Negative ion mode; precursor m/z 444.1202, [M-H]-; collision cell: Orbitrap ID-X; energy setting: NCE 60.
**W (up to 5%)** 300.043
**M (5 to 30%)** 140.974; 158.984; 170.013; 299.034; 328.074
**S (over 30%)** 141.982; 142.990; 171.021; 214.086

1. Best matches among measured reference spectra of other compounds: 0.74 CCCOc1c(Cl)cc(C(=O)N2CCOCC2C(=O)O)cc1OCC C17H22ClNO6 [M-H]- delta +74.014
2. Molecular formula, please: C23H24ClNO6
3. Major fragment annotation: 328.074 C18H15ClNO3-, 171.021 C8H8ClO2-, 170.013 C8H7ClO2-
4. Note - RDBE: 12
5. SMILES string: CCOc1cc(C2C3=C(CCCC3=O)NC3=C2C(=O)CCC3)cc(Cl)c1OCC(=O)O
6. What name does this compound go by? [2-chloro-4-(1,8-dioxo-1,2,3,4,5,6,7,8,9,10-decahydro-9-acridinyl)-6-ethoxyphenoxy]acetic acid
